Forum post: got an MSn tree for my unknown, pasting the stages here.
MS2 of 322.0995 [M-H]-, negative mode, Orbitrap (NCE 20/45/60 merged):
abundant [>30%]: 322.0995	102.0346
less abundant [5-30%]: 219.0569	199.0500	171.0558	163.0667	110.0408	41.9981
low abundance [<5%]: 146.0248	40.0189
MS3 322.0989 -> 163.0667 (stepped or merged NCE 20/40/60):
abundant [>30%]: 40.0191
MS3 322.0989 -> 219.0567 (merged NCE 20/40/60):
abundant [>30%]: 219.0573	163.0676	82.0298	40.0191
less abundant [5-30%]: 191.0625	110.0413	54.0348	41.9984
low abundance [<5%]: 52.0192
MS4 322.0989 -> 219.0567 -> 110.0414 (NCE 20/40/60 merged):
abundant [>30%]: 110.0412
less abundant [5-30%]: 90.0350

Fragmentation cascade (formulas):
C18H13FN3O2- -(C9H5NO2)-> C9H8FN2-
formula: C18H14FN3O2
smiles: N#Cc1ccc(C(=O)NC2CCN(c3ccc(F)cc3)C2=O)cc1
name: 4-cyano-N-[1-(4-fluorophenyl)-2-oxopyrrolidin-3-yl]benzamide
